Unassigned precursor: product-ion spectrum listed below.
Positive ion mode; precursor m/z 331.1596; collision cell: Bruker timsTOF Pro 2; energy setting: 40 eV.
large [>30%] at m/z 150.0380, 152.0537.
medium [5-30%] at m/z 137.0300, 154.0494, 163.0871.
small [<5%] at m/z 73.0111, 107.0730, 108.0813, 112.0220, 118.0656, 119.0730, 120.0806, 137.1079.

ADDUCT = [M+H]+
FORMULA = C17H22N4OS
SMILES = Cc1ccc(CCNC(=O)NC(c2ncc(C)s2)C2CC2)cn1
NAME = 3-[cyclopropyl(5-methyl-1,3-thiazol-2-yl)methyl]-1-[2-(6-methylpyridin-3-yl)ethyl]urea
